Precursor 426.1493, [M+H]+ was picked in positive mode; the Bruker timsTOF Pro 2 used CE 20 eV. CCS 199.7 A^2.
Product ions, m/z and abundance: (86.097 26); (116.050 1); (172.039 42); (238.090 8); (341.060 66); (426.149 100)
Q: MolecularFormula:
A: C22H23N3O4S
Q: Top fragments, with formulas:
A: 341.060 C17H13N2O4S+; 172.039 C10H6NO2+; 86.097 C5H12N+
Q: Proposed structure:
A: O=C(NCc1ccccc1S(=O)(=O)N1CCCCC1)c1cc(O)nc2ccccc12
